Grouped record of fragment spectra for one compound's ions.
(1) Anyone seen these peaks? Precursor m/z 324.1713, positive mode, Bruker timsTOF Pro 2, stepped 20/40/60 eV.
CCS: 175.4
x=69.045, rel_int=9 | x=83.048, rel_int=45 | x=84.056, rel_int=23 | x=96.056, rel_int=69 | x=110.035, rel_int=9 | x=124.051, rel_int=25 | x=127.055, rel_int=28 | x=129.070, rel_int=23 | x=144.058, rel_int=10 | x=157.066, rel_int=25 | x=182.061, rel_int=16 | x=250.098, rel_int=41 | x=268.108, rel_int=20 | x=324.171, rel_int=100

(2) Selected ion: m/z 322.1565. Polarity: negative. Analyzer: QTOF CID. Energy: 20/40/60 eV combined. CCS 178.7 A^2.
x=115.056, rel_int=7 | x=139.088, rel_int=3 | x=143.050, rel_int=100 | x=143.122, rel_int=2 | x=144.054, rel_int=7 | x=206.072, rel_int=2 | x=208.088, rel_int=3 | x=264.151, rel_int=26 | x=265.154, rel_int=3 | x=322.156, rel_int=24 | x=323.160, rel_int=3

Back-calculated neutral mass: 323.1640 from 324.1713 as [M+H]+, 323.1638 from 322.1565 as [M-H]-.
Q: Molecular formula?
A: C19H21N3O2
Q: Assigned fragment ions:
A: from the [M-H]- precursor, 264.151 C17H18N3-; 143.050 C10H7O-; 115.056 C9H7-
Q: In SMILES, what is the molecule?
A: CC(C)Cn1nccc1NC(=O)COc1ccc2ccccc2c1
